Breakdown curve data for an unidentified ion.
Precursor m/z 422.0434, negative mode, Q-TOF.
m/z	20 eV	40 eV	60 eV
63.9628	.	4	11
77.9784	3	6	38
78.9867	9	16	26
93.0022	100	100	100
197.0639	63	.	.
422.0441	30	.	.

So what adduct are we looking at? [M-H]-. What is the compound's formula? C19H22BrNO3S. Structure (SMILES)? CC(NC(=O)CS(=O)(=O)CCCc1ccccc1)c1cccc(Br)c1.
